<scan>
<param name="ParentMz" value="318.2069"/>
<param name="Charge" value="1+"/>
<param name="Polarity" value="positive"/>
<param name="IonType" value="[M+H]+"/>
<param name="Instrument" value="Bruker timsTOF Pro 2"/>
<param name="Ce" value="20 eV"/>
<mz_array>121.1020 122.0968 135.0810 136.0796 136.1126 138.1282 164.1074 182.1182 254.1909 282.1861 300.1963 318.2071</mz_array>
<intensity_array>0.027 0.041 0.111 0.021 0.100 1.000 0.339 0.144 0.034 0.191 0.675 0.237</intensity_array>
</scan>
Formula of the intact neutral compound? C19H27NO3
Tentative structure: CC(O)(Cc1ccccc1)C(=O)N1CCC2(O)CCCCC2C1
